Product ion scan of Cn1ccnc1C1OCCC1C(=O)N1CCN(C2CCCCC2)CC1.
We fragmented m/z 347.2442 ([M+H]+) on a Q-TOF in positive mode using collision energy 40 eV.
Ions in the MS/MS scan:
• 85.0767 32 C4H9N2+
• 109.0407 28 C5H5N2O+
• 111.0560 80 C5H7N2O+
• 113.0717 189 C5H9N2O+
• 133.0768 32 C8H9N2+
• 135.0926 42 C8H11N2+
• 140.0717 38 C7H10NO2+
• 149.0719 29 C8H9N2O+
• 153.1029 31 C8H13N2O+
• 161.0718 52 C9H9N2O+
• 169.1709 38 C10H21N2+
• 179.0823 1000 C9H11N2O2+
• 181.0982 66 C9H13N2O2+
• 195.1502 143 C11H19N2O+
• 222.1243 33 C11H16N3O2+
Ion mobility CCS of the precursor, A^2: 187.9
